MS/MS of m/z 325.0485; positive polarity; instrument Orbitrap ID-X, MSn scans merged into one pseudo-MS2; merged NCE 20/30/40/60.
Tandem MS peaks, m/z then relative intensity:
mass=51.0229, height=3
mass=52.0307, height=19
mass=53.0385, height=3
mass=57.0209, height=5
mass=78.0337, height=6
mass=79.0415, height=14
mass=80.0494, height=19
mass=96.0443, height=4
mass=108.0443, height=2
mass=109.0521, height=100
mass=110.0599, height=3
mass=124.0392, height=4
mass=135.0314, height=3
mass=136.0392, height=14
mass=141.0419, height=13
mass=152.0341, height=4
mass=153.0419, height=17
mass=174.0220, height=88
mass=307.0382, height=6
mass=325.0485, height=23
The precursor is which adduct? [M+H]+. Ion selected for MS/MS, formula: C13H13N2O6S+. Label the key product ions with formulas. 174.0220 C6H8NO3S+, 153.0419 C7H7NO3+, 136.0392 C7H6NO2+, 109.0521 C6H7NO+, 80.0494 C5H6N+. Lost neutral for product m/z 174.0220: C7H5NO3. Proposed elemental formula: C13H12N2O6S. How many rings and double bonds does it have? 9. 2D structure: COc1cncc(S(=O)(=O)Nc2ccc(C(=O)O)cc2O)c1.
